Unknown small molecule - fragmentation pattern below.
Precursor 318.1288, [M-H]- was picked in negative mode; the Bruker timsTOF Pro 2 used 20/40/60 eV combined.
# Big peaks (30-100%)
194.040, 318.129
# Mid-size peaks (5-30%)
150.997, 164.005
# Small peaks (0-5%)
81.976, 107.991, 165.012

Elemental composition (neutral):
C16H21N3O2S
Which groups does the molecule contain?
amide, thiophene, pyrimidine
Assigned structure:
CN(Cc1nc2ccsc2c(=O)[nH]1)C(=O)CCC1CCCC1
What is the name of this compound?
3-cyclopentyl-N-methyl-N-({4-oxo-3H,4H-thieno[3,2-d]pyrimidin-2-yl}methyl)propanamide
